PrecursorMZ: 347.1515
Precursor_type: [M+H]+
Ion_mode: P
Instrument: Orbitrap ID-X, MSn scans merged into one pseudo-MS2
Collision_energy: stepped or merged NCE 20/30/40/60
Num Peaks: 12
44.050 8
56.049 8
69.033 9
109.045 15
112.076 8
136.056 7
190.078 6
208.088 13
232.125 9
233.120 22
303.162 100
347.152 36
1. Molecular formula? C17H19FN4O3
2. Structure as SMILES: CC(C)(C(=O)O)C(=O)N1CCn2c(Cc3ccccc3F)nnc2C1
